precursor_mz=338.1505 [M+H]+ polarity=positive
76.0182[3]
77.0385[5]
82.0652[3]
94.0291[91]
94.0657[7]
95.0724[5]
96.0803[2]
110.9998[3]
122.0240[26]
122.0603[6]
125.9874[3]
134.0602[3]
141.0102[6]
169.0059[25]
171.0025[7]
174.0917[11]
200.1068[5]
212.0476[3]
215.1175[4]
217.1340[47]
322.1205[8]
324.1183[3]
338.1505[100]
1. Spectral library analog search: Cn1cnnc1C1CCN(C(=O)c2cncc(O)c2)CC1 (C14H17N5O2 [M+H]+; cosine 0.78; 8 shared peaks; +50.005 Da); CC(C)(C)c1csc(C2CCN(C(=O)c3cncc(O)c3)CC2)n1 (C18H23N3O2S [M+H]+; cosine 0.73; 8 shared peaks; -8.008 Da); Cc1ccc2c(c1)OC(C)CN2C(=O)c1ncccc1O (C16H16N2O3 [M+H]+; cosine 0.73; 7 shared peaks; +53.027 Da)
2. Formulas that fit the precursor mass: C19H19N3O3 (+1.7 ppm), C17H21F2N3S (+2.4 ppm), C10H24N7O2PS (-5.2 ppm); 48 CHNOPSFCl formulas within 10 ppm
3. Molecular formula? C19H19N3O3
4. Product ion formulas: 217.1340 C13H17N2O+, 122.0240 C6H4NO2+, 94.0291 C5H4NO+
5. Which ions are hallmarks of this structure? 77.0385 = phenyl
6. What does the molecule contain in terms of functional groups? amide, benzene ring, pyridine, piperidine
7. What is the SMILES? Cc1cccc2nc(C3CCN(C(=O)c4ccc(O)cn4)CC3)oc12
8. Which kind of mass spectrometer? Bruker timsTOF Pro 2
9. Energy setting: 20/40/60 eV combined
10. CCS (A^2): 178.3
